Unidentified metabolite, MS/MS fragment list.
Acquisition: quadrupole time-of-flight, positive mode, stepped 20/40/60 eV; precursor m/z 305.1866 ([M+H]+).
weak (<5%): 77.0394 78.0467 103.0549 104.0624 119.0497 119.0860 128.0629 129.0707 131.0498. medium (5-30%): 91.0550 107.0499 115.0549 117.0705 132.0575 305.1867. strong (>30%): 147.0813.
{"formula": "C17H24N2O3", "smiles": "COc1ccccc1C=CCN1CCCC(O)(CC(N)=O)C1", "name": "2-{3-hydroxy-1-[3-(2-methoxyphenyl)prop-2-en-1-yl]piperidin-3-yl}acetamide"}
